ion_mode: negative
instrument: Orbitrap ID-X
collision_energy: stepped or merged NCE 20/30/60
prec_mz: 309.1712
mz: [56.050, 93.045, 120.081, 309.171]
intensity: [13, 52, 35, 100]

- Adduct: [M-H]-
- MolecularFormula: C18H22N4O
- Rings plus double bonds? 10
- Candidate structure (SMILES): Cc1ccc(NC(=O)N(C)C2CN(c3ccccn3)C2)cc1C
